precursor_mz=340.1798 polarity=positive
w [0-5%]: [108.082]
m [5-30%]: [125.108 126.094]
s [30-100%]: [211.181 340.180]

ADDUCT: [M+H]+
CANDIDATE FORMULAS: C15H31ClNO3P (-1.4 ppm), C17H26ClN3O2 (+3.4 ppm), C18H21N5O2 (+8.8 ppm), C17H23F2N3O2 (-9.8 ppm); 32 CHNOPSFCl formulas within 10 ppm
FORMULA: C17H26ClN3O2
SMILES: C1CC(C(=O)NC(C)(CC)COc2ncccc2Cl)CCN1C
INSTRUMENT: Bruker timsTOF Pro 2
COLLISION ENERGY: 20 eV
CCS: 180.6
